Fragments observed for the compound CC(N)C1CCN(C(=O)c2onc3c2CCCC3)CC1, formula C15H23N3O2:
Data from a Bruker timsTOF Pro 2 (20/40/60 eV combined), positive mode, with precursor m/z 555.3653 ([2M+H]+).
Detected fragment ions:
278.1871; 1.00 (C15H24N3O2+)
261.1605; 0.81 (C15H21N2O2+)
193.0982; 0.03 (C10H13N2O2+)
179.0826; 0.12 (C9H11N2O2+)
167.0823; 0.02 (C8H11N2O2+)
150.0558; 0.14 (C8H8NO2+)
95.0870; 0.03 (C7H11+)
Ion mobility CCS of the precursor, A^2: 233.2
